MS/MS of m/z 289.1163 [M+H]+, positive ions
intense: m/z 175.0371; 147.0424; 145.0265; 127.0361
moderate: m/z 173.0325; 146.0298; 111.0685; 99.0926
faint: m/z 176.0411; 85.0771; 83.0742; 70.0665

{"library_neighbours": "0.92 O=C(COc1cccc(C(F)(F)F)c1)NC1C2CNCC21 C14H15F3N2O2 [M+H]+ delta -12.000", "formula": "C13H15F3N2O2", "fragments": "175.0371 C8H6F3O+, 147.0424 C7H6F3+, 145.0265 C7H4F3+, 111.0685 C6H9NO+, 99.0926 C5H11N2+, 85.0771 C4H9N2+, 83.0742 C5H9N+, 70.0665 C4H8N+", "groups": "amide, primary amine, benzene ring, pyrrolidine, trifluoromethyl", "smiles": "NC1CCN(C(=O)COc2ccc(C(F)(F)F)cc2)C1", "instrument": "Bruker timsTOF Pro 2", "collision_energy": "40 eV", "ccs": "167.6"}
